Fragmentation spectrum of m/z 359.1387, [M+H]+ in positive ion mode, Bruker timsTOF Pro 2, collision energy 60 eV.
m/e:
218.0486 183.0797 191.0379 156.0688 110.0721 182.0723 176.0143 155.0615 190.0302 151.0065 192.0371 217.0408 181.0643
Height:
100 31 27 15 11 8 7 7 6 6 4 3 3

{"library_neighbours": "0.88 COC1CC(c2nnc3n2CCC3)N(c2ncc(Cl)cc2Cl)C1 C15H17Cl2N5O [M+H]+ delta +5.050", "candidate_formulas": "C17H19ClN6O (+1.5 ppm), C11H23FN4O6S (-2.3 ppm), C11H24Cl2N6O3 (+7.6 ppm); 91 CHNOPSFCl formulas within 10 ppm", "formula": "C17H19ClN6O", "fragments": "218.0486 C11H9ClN3+; 191.0379 C10H8ClN2+; 151.0065 C7H4ClN2+; 110.0721 C5H8N3+", "smiles": "COC1CC(c2nnc3n2CCC3)N(c2ncc(Cl)c(C)c2C#N)C1"}
